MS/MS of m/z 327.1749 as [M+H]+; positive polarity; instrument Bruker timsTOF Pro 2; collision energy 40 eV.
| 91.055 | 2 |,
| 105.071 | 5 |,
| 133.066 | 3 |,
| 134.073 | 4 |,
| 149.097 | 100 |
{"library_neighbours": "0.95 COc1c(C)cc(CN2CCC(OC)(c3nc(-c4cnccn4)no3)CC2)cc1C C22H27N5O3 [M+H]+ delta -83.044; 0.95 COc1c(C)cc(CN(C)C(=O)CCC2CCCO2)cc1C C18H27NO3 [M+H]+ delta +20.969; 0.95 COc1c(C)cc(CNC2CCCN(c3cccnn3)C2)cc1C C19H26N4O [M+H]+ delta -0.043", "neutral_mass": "326.1664", "formula": "C16H26N2O3S", "precursor_ion": "C16H27N2O3S+", "fragments": "149.097 C10H13O+; 134.073 C9H10O+; 105.071 C8H9+", "rdbe": "5", "smiles": "CCNS(=O)(=O)C1CCN(Cc2cc(C)c(OC)c(C)c2)C1", "name": "N-ethyl-1-[(4-methoxy-3,5-dimethylphenyl)methyl]pyrrolidine-3-sulfonamide"}
